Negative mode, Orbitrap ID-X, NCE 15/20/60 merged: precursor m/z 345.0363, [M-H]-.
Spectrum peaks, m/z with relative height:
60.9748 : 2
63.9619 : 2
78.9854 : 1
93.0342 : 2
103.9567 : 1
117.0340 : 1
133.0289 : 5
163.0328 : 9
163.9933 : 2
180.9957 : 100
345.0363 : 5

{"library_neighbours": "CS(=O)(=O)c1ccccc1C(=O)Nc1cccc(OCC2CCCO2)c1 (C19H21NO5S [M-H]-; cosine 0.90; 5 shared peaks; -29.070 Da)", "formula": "C16H14N2O3S2", "smiles": "S(C)(=O)(=O)c1ccccc1C(=O)Nc1ccc2sc(C)nc2c1"}
